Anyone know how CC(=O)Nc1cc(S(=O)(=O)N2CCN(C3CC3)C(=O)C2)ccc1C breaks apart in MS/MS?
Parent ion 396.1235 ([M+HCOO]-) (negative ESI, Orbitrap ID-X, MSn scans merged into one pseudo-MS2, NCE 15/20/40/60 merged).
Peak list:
{58.0297, 4}
{105.0583, 5}
{106.0661, 8}
{108.0452, 4}
{122.0609, 7}
{136.0400, 6}
{147.0688, 39}
{148.0766, 45}
{169.0200, 5}
{170.0279, 12}
{212.0386, 27}
{350.1178, 100}
